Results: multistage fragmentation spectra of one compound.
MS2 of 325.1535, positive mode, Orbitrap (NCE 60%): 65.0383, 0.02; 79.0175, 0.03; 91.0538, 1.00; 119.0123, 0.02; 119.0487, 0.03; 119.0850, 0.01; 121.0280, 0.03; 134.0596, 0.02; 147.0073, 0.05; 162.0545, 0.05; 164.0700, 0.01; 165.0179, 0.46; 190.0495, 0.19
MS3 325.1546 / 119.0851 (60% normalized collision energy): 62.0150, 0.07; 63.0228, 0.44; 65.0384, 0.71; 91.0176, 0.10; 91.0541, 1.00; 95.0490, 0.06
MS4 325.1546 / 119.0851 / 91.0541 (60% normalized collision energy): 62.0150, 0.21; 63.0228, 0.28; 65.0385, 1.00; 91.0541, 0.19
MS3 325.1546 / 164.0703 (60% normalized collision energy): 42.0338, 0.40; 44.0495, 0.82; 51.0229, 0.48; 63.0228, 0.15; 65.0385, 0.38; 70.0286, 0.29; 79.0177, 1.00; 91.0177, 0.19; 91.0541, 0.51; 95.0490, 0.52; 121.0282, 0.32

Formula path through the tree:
C19H21N2O3+, minus C10H10N2O3 gives C9H11+, minus C2H4 gives C7H7+
C19H21N2O3+, minus C10H11NO gives C9H10NO2+
{"adduct": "[M+H]+", "formula": "C19H20N2O3", "smiles": "CC(CNC(=O)c1ccc2c(c1)C(=O)NCCO2)c1ccccc1"}
